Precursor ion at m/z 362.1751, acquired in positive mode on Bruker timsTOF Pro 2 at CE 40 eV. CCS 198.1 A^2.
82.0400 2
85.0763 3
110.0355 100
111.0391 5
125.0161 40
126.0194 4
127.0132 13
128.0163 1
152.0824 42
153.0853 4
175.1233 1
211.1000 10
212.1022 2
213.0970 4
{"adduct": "[M+H]+", "formula": "C18H24ClN5O", "precursor_ion": "C18H25ClN5O+", "smiles": "CC(C)n1ccc(NC(=O)N2CCN(Cc3ccc(Cl)cc3)CC2)n1"}
